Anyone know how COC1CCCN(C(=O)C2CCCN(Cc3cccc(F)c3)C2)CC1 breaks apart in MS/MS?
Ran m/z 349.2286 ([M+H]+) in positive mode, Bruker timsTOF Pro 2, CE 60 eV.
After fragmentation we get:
{"peaks": [[83.0295, 5.4], [109.0452, 100.0, "C7H6F+"], [152.0878, 2.6, "C9H11FN+"], [192.1188, 5.3, "C12H15FN+"]]}
Ion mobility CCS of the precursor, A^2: 179.8
